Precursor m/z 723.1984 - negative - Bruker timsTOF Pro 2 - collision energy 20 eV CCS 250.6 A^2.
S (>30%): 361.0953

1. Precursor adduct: [2M-H]-
2. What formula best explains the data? C18H19ClN2O4
3. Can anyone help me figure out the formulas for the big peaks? 361.0953 C18H18ClN2O4-
